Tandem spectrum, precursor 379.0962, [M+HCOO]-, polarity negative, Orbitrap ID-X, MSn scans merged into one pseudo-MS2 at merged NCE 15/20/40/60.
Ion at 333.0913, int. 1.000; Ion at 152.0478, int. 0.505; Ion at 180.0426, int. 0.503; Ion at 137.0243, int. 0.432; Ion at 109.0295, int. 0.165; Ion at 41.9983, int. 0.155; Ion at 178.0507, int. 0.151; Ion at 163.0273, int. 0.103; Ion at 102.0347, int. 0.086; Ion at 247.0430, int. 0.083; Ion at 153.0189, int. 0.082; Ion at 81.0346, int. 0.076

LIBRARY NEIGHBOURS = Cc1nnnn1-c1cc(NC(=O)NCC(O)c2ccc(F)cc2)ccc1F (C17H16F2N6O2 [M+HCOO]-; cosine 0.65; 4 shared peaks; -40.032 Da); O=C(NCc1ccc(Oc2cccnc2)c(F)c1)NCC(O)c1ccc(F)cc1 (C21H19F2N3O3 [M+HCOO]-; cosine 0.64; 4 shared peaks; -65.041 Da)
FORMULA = C16H18N2O4S
FRAGMENTS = 333.0913 C16H17N2O4S-; 180.0426 C9H8O4-; 178.0507 C9H8NO3-; 152.0478 C8H8O3-; 41.9983 CNO-
NEUTRAL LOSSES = CH2O2 (formic acid from the adduct) to 333.0913
DIAGNOSTIC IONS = 41.9983 = cyanate
RDBE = 9
GROUPS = amide, methoxy, benzene ring, thiophene
SMILES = COc1cc(C(=O)NN=Cc2ccsc2C)cc(OC)c1OC
